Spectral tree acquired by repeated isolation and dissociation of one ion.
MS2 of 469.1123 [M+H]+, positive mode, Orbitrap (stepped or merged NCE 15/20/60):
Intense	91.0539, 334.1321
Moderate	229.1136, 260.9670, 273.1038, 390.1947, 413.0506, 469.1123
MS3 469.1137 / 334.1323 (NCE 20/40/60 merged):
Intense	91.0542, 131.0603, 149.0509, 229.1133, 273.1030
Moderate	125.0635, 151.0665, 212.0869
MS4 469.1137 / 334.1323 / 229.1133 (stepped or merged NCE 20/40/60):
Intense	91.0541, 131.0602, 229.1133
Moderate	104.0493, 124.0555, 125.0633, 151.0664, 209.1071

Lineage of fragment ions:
C21H27BrFN2O4+, minus C4H8Br gives C17H19FN2O4+
Chemical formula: C21H26BrFN2O4. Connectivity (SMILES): CC(C)(C)OC(=O)Nc1cc(Br)c(NCC(O)COCc2ccccc2)cc1F.
